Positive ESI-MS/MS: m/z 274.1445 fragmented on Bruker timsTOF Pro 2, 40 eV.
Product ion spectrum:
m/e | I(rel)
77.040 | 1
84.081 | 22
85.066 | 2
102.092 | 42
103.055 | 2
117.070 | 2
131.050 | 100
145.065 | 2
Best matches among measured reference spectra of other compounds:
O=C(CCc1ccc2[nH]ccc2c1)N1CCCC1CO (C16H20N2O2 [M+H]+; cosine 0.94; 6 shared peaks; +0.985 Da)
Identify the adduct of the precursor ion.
[M+H]+
What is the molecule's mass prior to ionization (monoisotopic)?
273.1365
Chemical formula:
C16H19NO3
Interpreted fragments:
131.050 C9H7O+; 102.092 C5H12NO+; 84.081 C5H10N+
Q: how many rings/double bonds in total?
8
Canonical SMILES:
O=C(CCc1cc2ccccc2o1)N1CCCC1CO
